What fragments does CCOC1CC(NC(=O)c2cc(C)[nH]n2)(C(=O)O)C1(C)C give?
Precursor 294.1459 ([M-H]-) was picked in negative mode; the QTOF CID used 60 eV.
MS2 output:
120.0195 100 C5H2N3O-
81.0451 70 C4H5N2-
108.0315 15
122.0626 8 C7H8NO-
135.0456 4 C8H7O2-
106.0399 4 C5H4N3-
65.0130 4 C3HN2-
123.0564 3
150.0685 3 C7H8N3O-
135.0584 2 C7H7N2O-
124.0525 2 C5H6N3O-
